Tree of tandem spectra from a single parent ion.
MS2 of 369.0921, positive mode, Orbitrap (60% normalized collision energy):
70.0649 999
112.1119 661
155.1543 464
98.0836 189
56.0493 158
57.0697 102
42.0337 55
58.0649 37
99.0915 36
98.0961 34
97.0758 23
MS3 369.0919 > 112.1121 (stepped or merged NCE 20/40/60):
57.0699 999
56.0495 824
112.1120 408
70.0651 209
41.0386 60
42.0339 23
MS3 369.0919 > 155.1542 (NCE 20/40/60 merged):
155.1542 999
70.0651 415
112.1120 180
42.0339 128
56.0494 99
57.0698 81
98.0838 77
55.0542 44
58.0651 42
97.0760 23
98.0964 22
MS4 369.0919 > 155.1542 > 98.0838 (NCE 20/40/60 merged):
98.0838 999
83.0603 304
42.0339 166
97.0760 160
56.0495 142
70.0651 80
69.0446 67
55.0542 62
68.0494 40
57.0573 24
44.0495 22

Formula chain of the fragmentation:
C15H22BrN4O2+ -(C8H8BrN3O2)-> C7H14N+
C15H22BrN4O2+ -(C6H3BrN2O2)-> C9H19N2+ -(C4H9)-> C5H10N2+
Q: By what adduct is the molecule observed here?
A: [M+H]+
Q: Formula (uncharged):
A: C15H21BrN4O2
Q: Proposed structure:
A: CC(C)CN1CCN(Cc2nnc(-c3ccc(Br)o3)o2)CC1
